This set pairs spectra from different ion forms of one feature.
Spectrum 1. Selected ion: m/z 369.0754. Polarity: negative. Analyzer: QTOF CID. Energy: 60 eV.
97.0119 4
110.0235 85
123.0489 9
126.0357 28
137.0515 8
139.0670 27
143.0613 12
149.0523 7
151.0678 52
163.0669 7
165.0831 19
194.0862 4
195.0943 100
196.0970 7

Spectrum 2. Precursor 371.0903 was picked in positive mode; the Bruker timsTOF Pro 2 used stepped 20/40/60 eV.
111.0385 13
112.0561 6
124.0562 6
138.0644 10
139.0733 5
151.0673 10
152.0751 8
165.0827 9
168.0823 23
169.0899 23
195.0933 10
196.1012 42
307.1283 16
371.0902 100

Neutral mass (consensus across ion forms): 370.0827 from 369.0754 as [M-H]-; 370.0830 from 371.0903 as [M+H]+
1. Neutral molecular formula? C16H19FN2O3S2
2. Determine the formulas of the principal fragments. from the [M-H]- precursor, 195.0943 C10H12FN2O-, 165.0831 C9H10FN2-, 151.0678 C8H8FN2-, 143.0613 C9H7N2-, 139.0670 C7H8FN2-
3. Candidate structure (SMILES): c1(F)cc(NS(=O)(=O)c2cc(C)sc2C)cc(N2CCOCC2)c1
